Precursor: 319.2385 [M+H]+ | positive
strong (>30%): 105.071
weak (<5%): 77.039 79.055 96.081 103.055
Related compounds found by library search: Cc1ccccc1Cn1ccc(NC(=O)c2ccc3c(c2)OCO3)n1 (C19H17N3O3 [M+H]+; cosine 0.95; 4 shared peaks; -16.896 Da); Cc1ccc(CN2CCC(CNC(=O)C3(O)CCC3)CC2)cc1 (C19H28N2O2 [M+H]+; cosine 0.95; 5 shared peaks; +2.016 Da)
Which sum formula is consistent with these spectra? C19H30N2O2
Any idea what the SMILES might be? Cc1ccc(CN2CCC(CNC(=O)C(O)C(C)C)CC2)cc1
Library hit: (2R)-2-hydroxy-3-methyl-N-({1-[(4-methylphenyl)methyl]piperidin-4-yl}methyl)butanamide
Which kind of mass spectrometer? Bruker timsTOF Pro 2
Energy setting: 40 eV
CCS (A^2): 178.8
